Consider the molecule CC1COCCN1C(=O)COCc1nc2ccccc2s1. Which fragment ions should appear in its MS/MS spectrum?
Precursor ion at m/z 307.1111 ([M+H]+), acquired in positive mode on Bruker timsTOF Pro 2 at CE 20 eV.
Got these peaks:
- s, >30%: 148.022 [C8H6NS+] 206.028 [C10H8NO2S+] 307.111 [C15H19N2O3S+]
- m, 5-30%: 178.033 [C9H8NOS+]
- w, <5%: 150.018 208.025
